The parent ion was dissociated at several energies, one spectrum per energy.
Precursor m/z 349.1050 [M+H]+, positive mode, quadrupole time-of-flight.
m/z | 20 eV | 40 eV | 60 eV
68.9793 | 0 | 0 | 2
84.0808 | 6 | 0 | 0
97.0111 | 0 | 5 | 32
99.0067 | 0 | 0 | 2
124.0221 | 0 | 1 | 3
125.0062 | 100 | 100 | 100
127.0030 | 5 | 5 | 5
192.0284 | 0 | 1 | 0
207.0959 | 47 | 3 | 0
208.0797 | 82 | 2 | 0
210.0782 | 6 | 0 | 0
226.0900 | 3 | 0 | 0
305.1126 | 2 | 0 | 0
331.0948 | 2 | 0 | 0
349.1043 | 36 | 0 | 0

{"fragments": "208.0797 C11H14NOS+; 207.0959 C11H15N2S+; 125.0062 C6H5OS+; 97.0111 C5H5S+", "formula": "C17H20N2O2S2", "smiles": "Cc1cscc1C(=O)NCC(NC(=O)c1cscc1C)C1CC1", "name": "N-{1-cyclopropyl-2-[(4-methylthiophen-3-yl)formamido]ethyl}-4-methylthiophene-3-carboxamide"}
